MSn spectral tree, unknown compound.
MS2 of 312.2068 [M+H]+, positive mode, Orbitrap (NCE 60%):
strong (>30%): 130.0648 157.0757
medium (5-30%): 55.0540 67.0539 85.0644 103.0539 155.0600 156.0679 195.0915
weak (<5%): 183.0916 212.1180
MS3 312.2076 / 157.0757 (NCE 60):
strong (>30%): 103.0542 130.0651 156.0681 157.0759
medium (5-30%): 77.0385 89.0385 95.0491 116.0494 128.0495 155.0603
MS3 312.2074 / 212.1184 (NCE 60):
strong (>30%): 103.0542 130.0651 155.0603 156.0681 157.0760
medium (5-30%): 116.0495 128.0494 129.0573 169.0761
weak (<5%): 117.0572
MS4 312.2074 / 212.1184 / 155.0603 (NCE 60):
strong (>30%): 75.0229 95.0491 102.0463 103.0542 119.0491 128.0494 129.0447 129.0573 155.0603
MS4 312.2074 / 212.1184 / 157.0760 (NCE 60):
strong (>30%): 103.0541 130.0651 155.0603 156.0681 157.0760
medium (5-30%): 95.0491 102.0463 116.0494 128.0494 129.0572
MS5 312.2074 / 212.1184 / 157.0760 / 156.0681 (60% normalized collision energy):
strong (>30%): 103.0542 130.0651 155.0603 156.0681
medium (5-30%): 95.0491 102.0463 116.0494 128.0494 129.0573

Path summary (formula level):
C19H26N3O+, minus C9H17NO gives C10H9N2+
C19H26N3O+, minus C6H12O gives C13H14N3+, minus C3H7N gives C10H7N2+
C19H26N3O+, minus C6H12O gives C13H14N3+, minus C3H5N gives C10H9N2+, minus H gives C10H8N2+
formula	C19H25N3O
smiles	c1ccc(-n2ccnc2)c(CNC2CCOC3(CCCC3)C2)c1
